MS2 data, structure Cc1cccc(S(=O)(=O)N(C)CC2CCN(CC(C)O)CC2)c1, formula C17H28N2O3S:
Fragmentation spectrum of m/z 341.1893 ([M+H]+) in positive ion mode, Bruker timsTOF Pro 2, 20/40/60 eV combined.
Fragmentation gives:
strong (>30%): 110.097 [C7H12N+] 156.139 [C9H18NO+] 341.190 [C17H29N2O3S+]
medium (5-30%): 98.097 [C6H12N+] 124.113 [C8H14N+]
weak (<5%): 82.066 [C5H8N+] 96.082 [C6H10N+] 138.129 [C9H16N+] 323.179 [C17H27N2O2S+]
CCS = 181.1
